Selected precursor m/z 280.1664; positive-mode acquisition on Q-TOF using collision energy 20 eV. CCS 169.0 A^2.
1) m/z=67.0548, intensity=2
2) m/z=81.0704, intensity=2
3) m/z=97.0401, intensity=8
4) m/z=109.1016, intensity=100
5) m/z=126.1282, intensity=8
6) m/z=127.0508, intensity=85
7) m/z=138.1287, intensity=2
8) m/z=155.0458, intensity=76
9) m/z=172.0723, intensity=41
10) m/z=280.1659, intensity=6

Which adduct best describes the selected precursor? [M+H]+. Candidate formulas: C11H22FN3O4 (-1.1 ppm), C12H26NO4P (-2.9 ppm), C14H21N3O3 (+3.0 ppm), C13H26ClNO3 (-3.6 ppm), C9H19F2N7O (-10.0 ppm); 12 CHNOPSFCl formulas within 10 ppm. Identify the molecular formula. C14H21N3O3. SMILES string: Cc1noc(COCC(=O)NC2CC23CCCCC3)n1.
